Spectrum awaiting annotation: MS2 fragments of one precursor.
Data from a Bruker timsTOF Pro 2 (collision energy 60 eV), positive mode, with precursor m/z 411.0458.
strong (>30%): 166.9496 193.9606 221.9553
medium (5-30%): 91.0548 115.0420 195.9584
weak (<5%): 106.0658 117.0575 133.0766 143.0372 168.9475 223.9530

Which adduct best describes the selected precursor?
[M+H]+
What's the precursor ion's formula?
C19H16BrN4O2+
Which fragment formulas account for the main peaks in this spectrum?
221.9553 C9H5BrNO+; 193.9606 C8H5BrN+; 115.0420 C8H5N+; 91.0548 C7H7+
Write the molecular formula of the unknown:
C19H15BrN4O2
Which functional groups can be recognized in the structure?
amide, benzene ring, indole, aryl bromide
Name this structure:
N-[(3-benzyl-1,2,4-oxadiazol-5-yl)methyl]-3-bromo-1H-indole-2-carboxamide
Structure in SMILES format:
C(NC(=O)c1[nH]c2ccccc2c1Br)c1nc(Cc2ccccc2)no1
